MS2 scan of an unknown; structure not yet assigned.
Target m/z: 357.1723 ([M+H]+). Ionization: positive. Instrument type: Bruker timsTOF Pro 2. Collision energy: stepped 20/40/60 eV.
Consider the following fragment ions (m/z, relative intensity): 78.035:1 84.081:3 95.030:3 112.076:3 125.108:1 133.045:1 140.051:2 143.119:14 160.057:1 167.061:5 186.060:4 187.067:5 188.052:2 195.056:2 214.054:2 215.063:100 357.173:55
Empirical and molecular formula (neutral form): C19H21FN4O2
Molecular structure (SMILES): CNC(=O)C1(C)CCN(C(=O)c2cccnc2Nc2cccc(F)c2)C1
